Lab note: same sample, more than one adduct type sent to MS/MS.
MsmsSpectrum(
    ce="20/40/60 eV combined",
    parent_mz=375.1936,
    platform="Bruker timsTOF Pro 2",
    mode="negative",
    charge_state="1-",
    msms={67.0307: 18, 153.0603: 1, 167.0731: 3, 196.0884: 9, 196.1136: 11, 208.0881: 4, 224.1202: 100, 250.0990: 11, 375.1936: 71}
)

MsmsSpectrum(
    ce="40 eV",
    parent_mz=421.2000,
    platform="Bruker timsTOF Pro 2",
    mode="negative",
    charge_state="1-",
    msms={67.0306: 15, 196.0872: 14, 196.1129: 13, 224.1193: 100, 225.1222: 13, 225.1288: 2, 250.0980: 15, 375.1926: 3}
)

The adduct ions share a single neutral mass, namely 376.2009 from 375.1936 as [M-H]-, 376.2018 from 421.2000 as [M+HCOO]-.
State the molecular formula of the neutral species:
C21H24N6O
Label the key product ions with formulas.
from the [M-H]- precursor, 250.0990 C15H12N3O-, 224.1202 C14H14N3-, 208.0881 C13H10N3-, 196.0884 C12H10N3-, 67.0307 C3H3N2-
SMILES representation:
Cc1nc2c3ccccc3nn2c(C)c1CCC(=O)NC(C)Cn1cccn1
